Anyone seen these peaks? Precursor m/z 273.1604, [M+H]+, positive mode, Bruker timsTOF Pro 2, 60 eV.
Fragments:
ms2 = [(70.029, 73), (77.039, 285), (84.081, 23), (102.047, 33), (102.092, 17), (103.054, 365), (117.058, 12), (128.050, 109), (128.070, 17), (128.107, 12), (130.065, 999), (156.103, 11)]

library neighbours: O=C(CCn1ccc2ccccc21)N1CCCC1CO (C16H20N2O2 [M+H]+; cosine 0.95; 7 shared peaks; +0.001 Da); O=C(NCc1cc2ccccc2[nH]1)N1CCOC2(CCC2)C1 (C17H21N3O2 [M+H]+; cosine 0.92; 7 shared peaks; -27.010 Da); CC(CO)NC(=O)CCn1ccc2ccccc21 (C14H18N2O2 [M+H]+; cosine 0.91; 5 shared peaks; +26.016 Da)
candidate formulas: C16H20N2O2 (+2.4 ppm), C13H24ClF3 (+4.6 ppm), C9H17FN8O (+8.0 ppm); 13 CHNOPSFCl formulas within 10 ppm
formula: C16H20N2O2
fragments: 130.065 C9H8N+, 128.050 C9H6N+, 77.039 C6H5+, 70.029 C3H4NO+
smiles: C(Cn1ccc2ccccc21)C(=O)N1CCOC(C)C1
